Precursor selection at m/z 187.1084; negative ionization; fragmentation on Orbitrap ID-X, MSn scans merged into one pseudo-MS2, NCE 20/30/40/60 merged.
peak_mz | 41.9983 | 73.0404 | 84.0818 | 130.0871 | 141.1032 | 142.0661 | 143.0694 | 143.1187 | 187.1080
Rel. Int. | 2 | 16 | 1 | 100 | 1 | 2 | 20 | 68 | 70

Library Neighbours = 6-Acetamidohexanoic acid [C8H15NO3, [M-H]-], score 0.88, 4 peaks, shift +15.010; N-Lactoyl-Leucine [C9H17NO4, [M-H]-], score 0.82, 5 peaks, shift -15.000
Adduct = [M-H]-
Candidate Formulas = C8H16N2O3 (-2.2 ppm)
Formula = C8H16N2O3
Name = Glycyl-L-leucine
Smiles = CC(C)CC(NC(=O)CN)C(=O)O
